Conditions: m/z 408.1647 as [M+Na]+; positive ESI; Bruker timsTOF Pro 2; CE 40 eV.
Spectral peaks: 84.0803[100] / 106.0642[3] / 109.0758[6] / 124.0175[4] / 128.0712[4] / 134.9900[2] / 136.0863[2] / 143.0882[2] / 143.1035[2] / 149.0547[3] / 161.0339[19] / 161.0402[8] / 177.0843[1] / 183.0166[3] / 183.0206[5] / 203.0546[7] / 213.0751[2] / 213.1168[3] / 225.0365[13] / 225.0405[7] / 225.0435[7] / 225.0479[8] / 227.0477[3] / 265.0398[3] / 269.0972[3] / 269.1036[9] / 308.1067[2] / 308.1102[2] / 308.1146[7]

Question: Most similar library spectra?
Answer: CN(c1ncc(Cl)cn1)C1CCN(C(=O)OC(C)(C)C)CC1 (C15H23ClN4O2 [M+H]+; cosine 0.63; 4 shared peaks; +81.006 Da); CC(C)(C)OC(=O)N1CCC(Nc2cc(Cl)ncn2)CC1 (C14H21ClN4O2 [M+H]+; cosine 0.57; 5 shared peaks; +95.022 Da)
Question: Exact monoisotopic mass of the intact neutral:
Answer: 385.1750
Question: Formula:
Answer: C19H23N5O4
Question: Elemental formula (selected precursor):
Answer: C19H23N5NaO4+
Question: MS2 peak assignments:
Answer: 308.1146 C16H14N5O2+; 269.1036 C14H13N4O2+; 225.0405 C11H5N4O2+; 225.0365 C9H6N4NaO2+; 161.0339 C8H5N2O2+; 128.0712 C6H10NO2+; 109.0758 C6H9N2+; 84.0803 C5H10N+
Question: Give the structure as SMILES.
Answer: CC(C)(C)OC(=O)NC1(c2noc(-c3cccc4[nH]c(=O)[nH]c34)n2)CCCC1
Question: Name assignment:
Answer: tert-butyl N-{1-[5-(2-oxo-2,3-dihydro-1H-1,3-benzodiazol-4-yl)-1,2,4-oxadiazol-3-yl]cyclopentyl}carbamate
